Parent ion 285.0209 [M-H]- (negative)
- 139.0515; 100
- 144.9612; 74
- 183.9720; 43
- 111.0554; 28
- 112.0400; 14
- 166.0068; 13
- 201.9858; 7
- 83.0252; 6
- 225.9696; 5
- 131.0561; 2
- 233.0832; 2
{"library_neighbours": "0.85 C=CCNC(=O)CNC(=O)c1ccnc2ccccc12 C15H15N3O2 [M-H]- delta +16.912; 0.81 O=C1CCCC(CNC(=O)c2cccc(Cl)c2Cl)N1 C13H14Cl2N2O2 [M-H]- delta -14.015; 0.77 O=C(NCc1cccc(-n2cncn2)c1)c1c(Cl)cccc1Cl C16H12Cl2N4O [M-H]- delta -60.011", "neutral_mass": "286.0276", "formula": "C12H12Cl2N2O2", "smiles": "O=C(CNC(=O)c1ccc(Cl)c(Cl)c1)NC1CC1", "instrument": "Bruker timsTOF Pro 2", "collision_energy": "40 eV", "ccs": "165.0"}
